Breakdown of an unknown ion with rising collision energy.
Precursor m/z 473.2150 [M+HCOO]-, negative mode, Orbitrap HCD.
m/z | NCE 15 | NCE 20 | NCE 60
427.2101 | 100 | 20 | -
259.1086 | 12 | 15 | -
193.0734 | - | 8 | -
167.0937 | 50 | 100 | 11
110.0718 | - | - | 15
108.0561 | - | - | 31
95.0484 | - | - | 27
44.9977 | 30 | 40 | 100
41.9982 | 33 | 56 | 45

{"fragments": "427.2101 C21H27N6O4-, 259.1086 C14H15N2O3-, 167.0937 C7H11N4O-, 110.0718 C5H8N3-, 108.0561 C5H6N3-, 95.0484 C4H5N3-, 41.9982 CNO-", "formula": "C21H28N6O4", "smiles": "CNC(=O)Cn1nc(NC(=O)NC(C)c2ccc(OCC(=O)NC3CC3)cc2)cc1C"}
